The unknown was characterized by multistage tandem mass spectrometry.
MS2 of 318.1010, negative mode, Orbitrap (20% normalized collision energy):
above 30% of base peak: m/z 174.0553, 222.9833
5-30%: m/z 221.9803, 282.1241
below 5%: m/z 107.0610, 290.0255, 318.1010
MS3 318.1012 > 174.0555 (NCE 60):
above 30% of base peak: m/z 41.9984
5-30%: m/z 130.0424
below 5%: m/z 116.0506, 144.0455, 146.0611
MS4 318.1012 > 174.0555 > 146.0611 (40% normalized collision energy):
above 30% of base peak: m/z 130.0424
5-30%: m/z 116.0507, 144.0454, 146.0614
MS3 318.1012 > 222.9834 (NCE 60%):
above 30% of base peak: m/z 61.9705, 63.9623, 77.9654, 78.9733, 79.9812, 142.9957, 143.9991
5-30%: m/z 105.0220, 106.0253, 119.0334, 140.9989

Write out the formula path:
C16H17ClN3O2- -(C6H9ClN2)-> C10H8NO2- -(CO)-> C9H8NO-
adduct	[M+Cl]-
formula	C16H17N3O2
smiles	Cc1cnccc1NC(=O)NC1c2ccccc2CC1O
